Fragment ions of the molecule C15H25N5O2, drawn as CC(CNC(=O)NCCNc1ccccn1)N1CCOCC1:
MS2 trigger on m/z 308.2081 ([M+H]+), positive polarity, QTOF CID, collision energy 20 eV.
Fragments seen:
171.113[100%] [C8H15N2O2+], 164.082[73%] [C8H10N3O+], 138.103[53%] [C7H12N3+], 308.208[30%] [C15H26N5O2+], 145.134[21%] [C7H17N2O+], 121.077[13%] [C7H9N2+], 221.141[6%] [C11H17N4O+], 128.108[4%] [C7H14NO+]
